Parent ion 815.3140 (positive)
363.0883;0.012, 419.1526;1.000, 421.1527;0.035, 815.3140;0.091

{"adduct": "[2M+Na]+", "neutral_mass": "396.1620", "formula": "C21H24N4O2S", "rdbe": "12", "instrument": "Bruker timsTOF Pro 2", "collision_energy": "20 eV", "ccs": "280.1"}
